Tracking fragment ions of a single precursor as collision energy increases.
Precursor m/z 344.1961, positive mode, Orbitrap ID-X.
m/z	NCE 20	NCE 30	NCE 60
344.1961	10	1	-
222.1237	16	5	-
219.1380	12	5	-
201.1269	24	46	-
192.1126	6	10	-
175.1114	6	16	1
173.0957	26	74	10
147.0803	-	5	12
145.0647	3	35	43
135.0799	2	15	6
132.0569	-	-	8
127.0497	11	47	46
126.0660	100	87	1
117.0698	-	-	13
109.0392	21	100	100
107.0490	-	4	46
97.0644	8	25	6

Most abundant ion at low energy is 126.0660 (C5H8N3O+); at high energy it is 109.0392 (C5H5N2O+).
ADDUCT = [M+H]+
FRAGMENTS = 222.1237 C11H16N3O2+; 219.1380 C14H19O2+; 201.1269 C14H17O+; 175.1114 C12H15O+; 173.0957 C12H13O+; 147.0803 C10H11O+; 145.0647 C10H9O+; 135.0799 C9H11O+
FORMULA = C19H25N3O3
SMILES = CCOc1ccc(C2(CNC(=O)c3ccn(C)n3)CCOCC2)cc1
